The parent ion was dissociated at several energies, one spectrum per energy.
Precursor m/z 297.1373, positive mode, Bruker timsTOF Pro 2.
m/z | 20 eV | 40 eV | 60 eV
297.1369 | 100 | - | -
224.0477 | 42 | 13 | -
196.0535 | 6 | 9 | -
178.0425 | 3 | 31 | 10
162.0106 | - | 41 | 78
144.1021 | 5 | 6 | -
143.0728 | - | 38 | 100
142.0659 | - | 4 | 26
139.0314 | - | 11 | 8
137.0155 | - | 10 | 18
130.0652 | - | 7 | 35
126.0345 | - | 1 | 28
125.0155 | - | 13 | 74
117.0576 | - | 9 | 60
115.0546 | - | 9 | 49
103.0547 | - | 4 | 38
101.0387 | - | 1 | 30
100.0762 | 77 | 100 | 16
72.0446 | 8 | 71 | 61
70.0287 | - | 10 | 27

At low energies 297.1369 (C15H22ClN2O2+) dominates the spectrum; 143.0728 (C10H9N+) does so at high energies.
- Which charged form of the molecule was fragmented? [M+H]+
- What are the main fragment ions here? 224.0477 C11H11ClNO2+; 178.0425 C10H9ClN+; 162.0106 C9H5ClN+; 143.0728 C10H9N+; 142.0659 C10H8N+; 139.0314 C8H8Cl+; 137.0155 C8H6Cl+; 130.0652 C9H8N+
- what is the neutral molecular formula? C15H21ClN2O2
- Give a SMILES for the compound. CCN(CC)C(=O)N1CCOC(c2cccc(Cl)c2)C1
